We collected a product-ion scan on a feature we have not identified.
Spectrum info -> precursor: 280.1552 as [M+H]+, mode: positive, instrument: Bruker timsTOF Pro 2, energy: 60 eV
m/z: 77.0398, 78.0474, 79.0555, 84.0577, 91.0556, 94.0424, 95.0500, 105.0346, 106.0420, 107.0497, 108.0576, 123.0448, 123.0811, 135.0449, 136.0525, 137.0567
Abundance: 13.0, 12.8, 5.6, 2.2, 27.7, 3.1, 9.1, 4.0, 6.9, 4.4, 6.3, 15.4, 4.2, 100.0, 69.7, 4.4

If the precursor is [M+H]+, then M = 280.1552 - 1.0073 = 279.1479 Da.
15 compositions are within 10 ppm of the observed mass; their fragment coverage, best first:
C15H21NO4 +3.1 ppm, 76%
C8H18FN7O3 +8.6 ppm, 50%
C10H19F2N5O2 -9.9 ppm, 50%
Highest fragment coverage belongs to C15H21NO4, which deviates by +3.1 ppm and has RDBE 6.
Major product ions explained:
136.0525 C8H8O2+, loss of C7H14NO2
135.0449 C8H7O2+, loss of C7H15NO2
123.0448 C7H7O2+, loss of C8H15NO2
95.0500 C6H7O+, loss of C9H15NO3
91.0556 C7H7+, loss of C8H15NO4
78.0474 C6H6+, loss of C9H16NO4
77.0398 C6H5+, loss of C9H17NO4; phenyl
Suggested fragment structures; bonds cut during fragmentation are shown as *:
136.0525 *Oc1ccc(C)cc1OC
135.0449 *Oc1ccc(C)cc1OC
91.0556 *c1ccc(C)cc1*
Confirmed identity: 2-(2-methoxy-4-methylphenoxy)-N-[(oxolan-2-yl)methyl]acetamide, C15H21NO4, COc1cc(C)ccc1OCC(=O)NCC1CCCO1
